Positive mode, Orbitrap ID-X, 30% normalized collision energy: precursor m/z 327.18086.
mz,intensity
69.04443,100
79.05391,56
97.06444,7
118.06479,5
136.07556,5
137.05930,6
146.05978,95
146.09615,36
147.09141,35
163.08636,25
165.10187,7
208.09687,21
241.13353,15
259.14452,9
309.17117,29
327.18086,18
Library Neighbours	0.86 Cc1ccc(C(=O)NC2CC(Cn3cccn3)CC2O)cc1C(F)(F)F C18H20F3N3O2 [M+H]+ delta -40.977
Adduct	[M+H]+
Candidate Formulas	C14H27FO7 (-1.5 ppm), C18H22N4O2 (-2.1 ppm), C11H19FN10O (+2.6 ppm), C12H27ClN4O4 (+4.6 ppm); 17 CHNOPSFCl formulas within 5 ppm
Formula	C18H22N4O2
Fragments	309.17117 C18H21N4O+, 147.09141 C9H11N2+, 146.05978 C9H8NO+, 79.05391 C6H7+, 69.04443 C3H5N2+
Neutral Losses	H2O (water) to 309.17117
Smiles	O=C(NC1CC(Cn2cccn2)CC1O)c1ccnc2c1CCC2
